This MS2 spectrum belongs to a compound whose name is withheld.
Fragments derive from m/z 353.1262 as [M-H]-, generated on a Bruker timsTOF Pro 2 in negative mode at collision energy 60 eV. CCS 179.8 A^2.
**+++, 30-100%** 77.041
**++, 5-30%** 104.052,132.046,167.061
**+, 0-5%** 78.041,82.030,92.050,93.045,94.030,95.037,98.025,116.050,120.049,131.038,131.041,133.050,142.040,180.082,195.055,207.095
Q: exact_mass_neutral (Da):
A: 354.1328
Q: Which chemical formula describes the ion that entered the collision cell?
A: C18H17N4O4-
Q: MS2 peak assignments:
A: 167.061 C11H7N2-, 98.025 C4H4NO2-, 77.041 C6H5-
Q: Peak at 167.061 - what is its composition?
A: C11H7N2-
Q: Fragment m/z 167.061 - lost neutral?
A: C7H10N2O4
Q: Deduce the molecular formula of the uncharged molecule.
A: C18H18N4O4
Q: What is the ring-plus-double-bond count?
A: 12
Q: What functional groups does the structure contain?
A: amide, benzene ring, pyrazole
Q: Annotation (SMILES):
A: Cc1nocc1C(=O)NC1COCC1Oc1cnn(-c2ccccc2)c1
